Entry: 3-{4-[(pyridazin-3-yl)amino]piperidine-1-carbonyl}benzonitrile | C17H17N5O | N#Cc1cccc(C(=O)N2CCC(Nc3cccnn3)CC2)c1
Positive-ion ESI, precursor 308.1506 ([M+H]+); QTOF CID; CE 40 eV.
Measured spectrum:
# DOMINANT [30-100%]
130.030
# INTERMEDIATE [5-30%]
96.057,102.035
# MINOR [0-5%]
159.056,213.103
